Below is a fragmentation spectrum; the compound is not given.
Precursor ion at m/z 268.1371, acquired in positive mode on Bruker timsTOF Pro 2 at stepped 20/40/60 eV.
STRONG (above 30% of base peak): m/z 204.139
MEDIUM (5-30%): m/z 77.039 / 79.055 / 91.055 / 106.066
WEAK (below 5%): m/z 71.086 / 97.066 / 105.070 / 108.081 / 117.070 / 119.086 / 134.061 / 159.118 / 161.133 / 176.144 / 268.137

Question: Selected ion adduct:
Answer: [M+H]+
Question: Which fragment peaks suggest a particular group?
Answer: 91.055 = benzyl/tropylium, 77.039 = phenyl
Question: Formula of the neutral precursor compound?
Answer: C14H21NO2S
Question: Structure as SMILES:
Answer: CCC(CC)C(=O)Nc1cccc(CS(C)=O)c1
